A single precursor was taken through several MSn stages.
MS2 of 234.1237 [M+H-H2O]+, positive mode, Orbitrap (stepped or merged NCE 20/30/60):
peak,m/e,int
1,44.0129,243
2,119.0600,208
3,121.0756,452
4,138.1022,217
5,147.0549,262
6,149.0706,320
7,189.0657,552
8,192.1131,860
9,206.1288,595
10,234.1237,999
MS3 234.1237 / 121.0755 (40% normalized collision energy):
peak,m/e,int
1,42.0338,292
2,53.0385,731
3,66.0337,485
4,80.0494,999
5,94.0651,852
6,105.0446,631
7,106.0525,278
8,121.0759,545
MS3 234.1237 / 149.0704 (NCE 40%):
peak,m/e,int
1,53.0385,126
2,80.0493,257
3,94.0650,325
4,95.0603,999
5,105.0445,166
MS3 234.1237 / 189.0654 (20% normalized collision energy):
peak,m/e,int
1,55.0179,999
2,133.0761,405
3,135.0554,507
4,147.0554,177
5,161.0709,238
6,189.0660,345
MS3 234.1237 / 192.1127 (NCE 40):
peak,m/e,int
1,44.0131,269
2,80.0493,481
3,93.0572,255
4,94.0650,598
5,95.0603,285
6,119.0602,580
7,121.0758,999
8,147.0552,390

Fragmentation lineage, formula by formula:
C12H16N3O2+, minus C5H7NO2 gives C7H9N2+
C12H16N3O2+, minus C4H7NO gives C8H9N2O+
C12H16N3O2+, minus C2H7N gives C10H9N2O2+
C12H16N3O2+, minus C2H2O gives C10H14N3O+
FORMULA: C12H17N3O3
SMILES: CCN1C(=O)CCC(C(=O)O)C1c1cnn(C)c1
